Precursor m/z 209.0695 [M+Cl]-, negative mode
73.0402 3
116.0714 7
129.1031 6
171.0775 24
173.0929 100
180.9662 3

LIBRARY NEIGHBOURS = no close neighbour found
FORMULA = C7H14N2O3
FRAGMENTS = 173.0929 C7H13N2O3-, 129.1031 C6H13N2O-, 116.0714 C5H10NO2-
NEUTRAL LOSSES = ClH (hydrogen chloride) to 173.0929
CLASS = Amino acids, peptides, and analogues
NAME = Glycyl-L-valine
SMILES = CC(C)C(NC(=O)CN)C(=O)O
INSTRUMENT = Orbitrap ID-X
COLLISION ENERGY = merged NCE 15/20/60
